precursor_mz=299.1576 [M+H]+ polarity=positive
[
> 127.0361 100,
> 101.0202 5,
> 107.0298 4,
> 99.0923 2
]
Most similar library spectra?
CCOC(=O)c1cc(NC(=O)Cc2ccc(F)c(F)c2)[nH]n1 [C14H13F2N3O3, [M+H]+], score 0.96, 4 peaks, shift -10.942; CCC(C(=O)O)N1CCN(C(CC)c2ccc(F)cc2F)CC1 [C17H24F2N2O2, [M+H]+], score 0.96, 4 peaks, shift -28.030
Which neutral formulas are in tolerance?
C15H20F2N2O2 (+3.5 ppm), C8H23N6O4P (-5.1 ppm), C11H27N2O3PS (+7.8 ppm); 26 CHNOPSFCl formulas within 10 ppm
MolecularFormula:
C15H20F2N2O2
Peak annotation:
127.0361 C7H5F2+
Unsaturation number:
6
Structure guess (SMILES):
CCC(c1ccc(F)cc1F)N1CCN(CC(=O)O)CC1
Title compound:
2-{4-[1-(2,4-difluorophenyl)propyl]piperazin-1-yl}acetic acid
Which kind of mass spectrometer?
Bruker timsTOF Pro 2
Which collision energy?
60 eV
CCS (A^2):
166.1
